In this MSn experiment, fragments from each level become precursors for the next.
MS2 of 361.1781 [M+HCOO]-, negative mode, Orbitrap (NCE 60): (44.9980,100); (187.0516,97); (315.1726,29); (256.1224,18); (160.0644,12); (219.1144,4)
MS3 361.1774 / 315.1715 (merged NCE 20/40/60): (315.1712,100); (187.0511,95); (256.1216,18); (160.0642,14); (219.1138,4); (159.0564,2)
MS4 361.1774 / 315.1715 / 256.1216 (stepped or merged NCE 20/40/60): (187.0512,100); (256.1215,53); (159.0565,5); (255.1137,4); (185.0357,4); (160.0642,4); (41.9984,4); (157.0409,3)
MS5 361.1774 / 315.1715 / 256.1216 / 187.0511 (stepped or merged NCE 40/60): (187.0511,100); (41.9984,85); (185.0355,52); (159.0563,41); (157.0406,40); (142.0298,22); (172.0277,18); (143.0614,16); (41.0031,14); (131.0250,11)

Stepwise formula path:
C19H25N2O5-, minus CH2O2 gives C18H23N2O3-, minus C3H7O gives C15H16N2O2-, minus C5H9 gives C10H7N2O2-
formula	C18H24N2O3
name	N-[1-(2-METHOXYETHYL)-2-OXO-1,2,3,4-TETRAHYDROQUINOLIN-6-YL]CYCLOPENTANECARBOXAMIDE
smiles	COCCN1C(=O)CCc2cc(NC(=O)C3CCCC3)ccc21
